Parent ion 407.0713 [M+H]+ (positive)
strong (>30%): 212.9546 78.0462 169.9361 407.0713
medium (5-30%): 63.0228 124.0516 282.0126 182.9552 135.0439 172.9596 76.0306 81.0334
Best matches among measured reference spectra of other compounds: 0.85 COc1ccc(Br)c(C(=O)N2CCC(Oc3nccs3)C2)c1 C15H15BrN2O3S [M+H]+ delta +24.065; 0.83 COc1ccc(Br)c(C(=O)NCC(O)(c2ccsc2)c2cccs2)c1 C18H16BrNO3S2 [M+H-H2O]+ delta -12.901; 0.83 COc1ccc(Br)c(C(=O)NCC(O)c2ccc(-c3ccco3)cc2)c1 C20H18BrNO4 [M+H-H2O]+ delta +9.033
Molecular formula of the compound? C17H19BrN4O3
Can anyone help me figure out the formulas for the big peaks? 282.0126 C12H13BrNO2+; 212.9546 C8H6BrO2+; 169.9361 C6H3BrO+; 135.0439 C8H7O2+; 78.0462 C6H6+
RDBE: 10
SMILES: COc1ccc(Br)c(C(=O)N2CCC(n3cc(NC(C)=O)cn3)C2)c1
Chemical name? N-{1-[1-(2-bromo-5-methoxybenzoyl)pyrrolidin-3-yl]-1H-pyrazol-4-yl}acetamide
MS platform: Orbitrap ID-X, MSn scans merged into one pseudo-MS2
Which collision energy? NCE 20/30/40/60 merged
